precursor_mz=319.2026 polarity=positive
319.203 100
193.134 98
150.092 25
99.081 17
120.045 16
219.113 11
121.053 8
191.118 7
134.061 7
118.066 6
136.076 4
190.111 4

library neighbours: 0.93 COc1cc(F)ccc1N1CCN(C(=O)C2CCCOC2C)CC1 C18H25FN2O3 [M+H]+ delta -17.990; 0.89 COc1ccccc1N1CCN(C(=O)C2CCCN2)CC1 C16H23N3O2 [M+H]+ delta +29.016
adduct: [M+H]+
formula: C18H26N2O3
fragments: 219.113 C12H15N2O2+, 193.134 C11H17N2O+, 191.118 C11H15N2O+, 150.092 C9H12NO+, 134.061 C8H8NO+, 121.053 C7H7NO+, 120.045 C7H6NO+, 99.081 C6H11O+
smiles: C1CN(C(=O)C2CCCOC2C)CCN1c1ccccc1OC
instrument: Bruker timsTOF Pro 2
collision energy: stepped 20/40/60 eV
ccs: 178.5
